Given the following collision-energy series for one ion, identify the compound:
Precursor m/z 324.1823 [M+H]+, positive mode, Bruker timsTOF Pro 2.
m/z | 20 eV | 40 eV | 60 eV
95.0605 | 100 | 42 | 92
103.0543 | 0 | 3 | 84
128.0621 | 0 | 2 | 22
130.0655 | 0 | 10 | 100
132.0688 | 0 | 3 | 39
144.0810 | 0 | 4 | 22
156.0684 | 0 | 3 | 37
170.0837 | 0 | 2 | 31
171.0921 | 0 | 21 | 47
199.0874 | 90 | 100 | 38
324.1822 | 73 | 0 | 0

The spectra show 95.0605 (C5H7N2+) as the strongest signal at low energy, with 130.0655 (C9H8N+) taking its place at high energy.
1. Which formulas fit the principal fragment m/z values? 199.0874 C12H11N2O+; 171.0921 C11H11N2+; 170.0837 C11H10N2+; 156.0684 C10H8N2+; 130.0655 C9H8N+; 95.0605 C5H7N2+
2. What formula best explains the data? C18H21N5O
3. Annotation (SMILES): O=C(c1ccc(-n2nc(C)cc2C)cc1)N(C)Cc1nccn1C
4. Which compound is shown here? 4-(3,5-dimethyl-1H-pyrazol-1-yl)-N-methyl-N-[(1-methyl-1H-imidazol-2-yl)methyl]benzamide
